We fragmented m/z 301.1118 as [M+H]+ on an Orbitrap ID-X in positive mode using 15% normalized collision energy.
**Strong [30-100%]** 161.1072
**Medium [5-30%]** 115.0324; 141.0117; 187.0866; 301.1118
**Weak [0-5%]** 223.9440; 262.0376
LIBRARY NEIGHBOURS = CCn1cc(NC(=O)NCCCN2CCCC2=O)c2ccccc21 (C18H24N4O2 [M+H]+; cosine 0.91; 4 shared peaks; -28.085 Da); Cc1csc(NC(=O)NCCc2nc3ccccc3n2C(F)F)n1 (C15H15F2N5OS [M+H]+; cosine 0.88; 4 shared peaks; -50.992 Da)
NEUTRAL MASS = 300.1045
FORMULA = C15H16N4OS
GROUPS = urea, benzene ring, indole, thiazole
SMILES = CCn1cc(NC(=O)Nc2nc(C)cs2)c2ccccc21
